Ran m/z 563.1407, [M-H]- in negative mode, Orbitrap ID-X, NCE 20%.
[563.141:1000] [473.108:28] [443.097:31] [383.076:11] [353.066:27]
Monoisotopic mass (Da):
564.1479
What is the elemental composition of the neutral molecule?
C26H28O14
Natural-product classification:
Shikimates and Phenylpropanoids / Flavonoids / Flavones
Identify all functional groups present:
phenol, alcohol, benzene ring
SMILES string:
O=c1cc(-c2ccc(O)cc2)oc2c(C3OC(CO)C(O)C(O)C3O)c(O)c(C3OCC(O)C(O)C3O)c(O)c12
Exam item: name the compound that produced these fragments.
Vicenin-1
